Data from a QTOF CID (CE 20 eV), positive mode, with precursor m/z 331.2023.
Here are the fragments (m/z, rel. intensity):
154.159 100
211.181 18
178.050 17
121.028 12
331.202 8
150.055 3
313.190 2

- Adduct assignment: [M+H]+
- Neutral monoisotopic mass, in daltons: 330.1943
- Which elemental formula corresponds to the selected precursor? C19H27N2O3+
- Which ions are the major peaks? 211.181 C12H23N2O+; 178.050 C9H8NO3+; 154.159 C10H20N+; 121.028 C7H5O2+
- Suggest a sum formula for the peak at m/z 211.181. C12H23N2O+
- From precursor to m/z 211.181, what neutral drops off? C7H4O2
- From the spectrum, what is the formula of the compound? C19H26N2O3
- How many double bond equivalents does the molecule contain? 8
- Predicted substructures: amide; phenol; benzene ring
- Best-matching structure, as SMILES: O=C(NCC(=O)N1CCCC(C2CCC2)CC1)c1ccc(O)cc1
